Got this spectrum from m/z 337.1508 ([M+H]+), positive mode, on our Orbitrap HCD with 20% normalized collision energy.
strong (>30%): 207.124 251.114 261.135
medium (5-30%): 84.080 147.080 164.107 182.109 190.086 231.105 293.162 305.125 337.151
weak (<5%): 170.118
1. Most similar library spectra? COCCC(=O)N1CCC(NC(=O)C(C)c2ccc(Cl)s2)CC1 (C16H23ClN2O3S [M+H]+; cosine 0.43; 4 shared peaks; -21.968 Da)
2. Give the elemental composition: C15H20N4O5
3. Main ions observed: 293.162 C14H21N4O3+, 261.135 C13H17N4O2+, 251.114 C11H15N4O3+, 207.124 C10H15N4O+, 84.080 C5H10N+
4. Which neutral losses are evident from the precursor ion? CO2 (carbon dioxide) to 293.162
5. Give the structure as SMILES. COCCC(=O)N1CCC(NC(=O)c2cnc(C(=O)O)cn2)CC1
